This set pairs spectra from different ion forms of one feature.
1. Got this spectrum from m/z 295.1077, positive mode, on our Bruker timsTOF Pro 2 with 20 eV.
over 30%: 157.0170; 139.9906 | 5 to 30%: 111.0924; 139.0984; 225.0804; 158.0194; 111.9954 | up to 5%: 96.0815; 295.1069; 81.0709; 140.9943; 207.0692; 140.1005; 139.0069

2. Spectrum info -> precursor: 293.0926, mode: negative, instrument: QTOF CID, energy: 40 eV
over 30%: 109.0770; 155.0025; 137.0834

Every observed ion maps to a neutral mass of 294.1004 from 295.1077 as [M+H]+; 294.0999 from 293.0926 as [M-H]-.
formula: C12H15ClN6O
fragments: from the [M+H]+ precursor, 225.0804 C11H14ClN2O+; 157.0170 C6H6ClN2O+; 139.9906 C6H3ClNO+; 139.0984 C6H11N4+; 111.9954 C5H3ClN+
smiles: CCC(CC)(NC(=O)c1ccc(Cl)cn1)c1nnn[nH]1
